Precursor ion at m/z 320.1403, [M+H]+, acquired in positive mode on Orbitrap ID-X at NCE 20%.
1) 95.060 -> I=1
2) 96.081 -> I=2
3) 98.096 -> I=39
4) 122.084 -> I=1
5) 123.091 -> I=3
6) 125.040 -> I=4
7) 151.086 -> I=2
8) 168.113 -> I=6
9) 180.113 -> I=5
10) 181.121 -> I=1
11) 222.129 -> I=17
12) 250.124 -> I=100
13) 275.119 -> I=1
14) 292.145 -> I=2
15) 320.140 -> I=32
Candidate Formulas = C14H20F3N3S (+0.1 ppm), C16H18FN3O3 (-0.6 ppm), C8H20ClF2N7O2 (-1.5 ppm), C11H19ClFN7O (+2.1 ppm); 22 CHNOPSFCl formulas within 5 ppm
Formula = C16H18FN3O3
Fragments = 250.124 C14H17FNO2+; 222.129 C13H17FNO+; 98.096 C6H12N+
Smiles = O=C(COc1ccccc1F)N1CCCCCC1c1ncon1
